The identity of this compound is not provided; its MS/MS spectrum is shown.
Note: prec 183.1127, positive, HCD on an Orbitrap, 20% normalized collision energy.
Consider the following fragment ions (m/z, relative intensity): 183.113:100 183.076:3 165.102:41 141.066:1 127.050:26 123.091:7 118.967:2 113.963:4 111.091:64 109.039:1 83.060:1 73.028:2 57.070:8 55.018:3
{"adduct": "[M+H]+", "formula": "C9H14N2O2", "rdbe": "4", "smiles": "Cc1nn(CCC(=O)O)c(C)c1C"}
